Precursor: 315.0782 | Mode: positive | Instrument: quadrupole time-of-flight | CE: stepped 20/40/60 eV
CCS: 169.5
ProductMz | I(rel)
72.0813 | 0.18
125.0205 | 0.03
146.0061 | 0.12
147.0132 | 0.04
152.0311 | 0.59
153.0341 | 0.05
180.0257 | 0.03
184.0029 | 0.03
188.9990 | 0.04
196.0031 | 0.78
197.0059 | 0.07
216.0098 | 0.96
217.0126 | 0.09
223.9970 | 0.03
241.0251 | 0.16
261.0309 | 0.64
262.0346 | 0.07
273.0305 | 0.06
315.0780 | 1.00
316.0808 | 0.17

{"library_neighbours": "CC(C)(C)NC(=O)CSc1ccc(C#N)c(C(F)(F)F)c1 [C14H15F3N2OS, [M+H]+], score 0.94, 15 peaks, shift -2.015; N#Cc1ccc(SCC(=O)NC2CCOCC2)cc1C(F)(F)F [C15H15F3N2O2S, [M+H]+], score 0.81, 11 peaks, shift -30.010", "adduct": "[M+H]+", "formula": "C14H13F3N2OS", "fragments": "261.0309 C10H8F3N2OS+; 216.0098 C9H5F3NS+; 196.0031 C9H4F2NS+", "groups": "amide, nitrile, thioether, benzene ring, trifluoromethyl", "smiles": "N#Cc1ccc(SCC(=O)NCC2CC2)cc1C(F)(F)F", "name": "2-{[4-cyano-3-(trifluoromethyl)phenyl]sulfanyl}-N-(cyclopropylmethyl)acetamide"}
